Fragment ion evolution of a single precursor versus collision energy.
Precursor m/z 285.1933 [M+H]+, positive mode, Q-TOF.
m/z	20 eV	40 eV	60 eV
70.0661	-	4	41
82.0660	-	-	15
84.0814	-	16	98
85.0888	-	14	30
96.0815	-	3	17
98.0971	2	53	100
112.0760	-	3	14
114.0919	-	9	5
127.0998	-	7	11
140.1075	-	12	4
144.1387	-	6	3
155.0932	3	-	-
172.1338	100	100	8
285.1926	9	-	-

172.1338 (C9H18NO2+) is most intense at low collision energy but is overtaken by 98.0971 (C6H12N+) at high collision energy.
FRAGMENTS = 172.1338 C9H18NO2+, 140.1075 C8H14NO+, 127.0998 C5H11N4+, 112.0760 C6H10NO+, 98.0971 C6H12N+, 96.0815 C6H10N+, 85.0888 C5H11N+, 84.0814 C5H10N+
FORMULA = C13H24N4O3
SMILES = C(c1nc(N(C)C)no1)N1CC(COC)OC(C)(C)C1
